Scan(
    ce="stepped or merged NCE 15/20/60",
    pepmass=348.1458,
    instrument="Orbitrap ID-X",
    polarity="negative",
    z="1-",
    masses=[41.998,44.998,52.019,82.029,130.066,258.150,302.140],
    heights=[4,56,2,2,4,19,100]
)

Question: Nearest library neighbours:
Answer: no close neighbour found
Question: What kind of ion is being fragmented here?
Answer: [M+HCOO]-
Question: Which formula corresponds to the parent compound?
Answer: C17H21NO4
Question: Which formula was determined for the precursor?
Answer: C18H22NO6-
Question: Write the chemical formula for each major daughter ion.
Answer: 302.140 C17H20NO4-, 258.150 C16H20NO2-, 130.066 C9H8N-, 44.998 CHO2-, 41.998 CNO-
Question: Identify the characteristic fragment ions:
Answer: 41.998 = cyanate
Question: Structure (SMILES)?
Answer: O=C1OC(C(=O)NCC2(O)CCCCC2)Cc2ccccc21
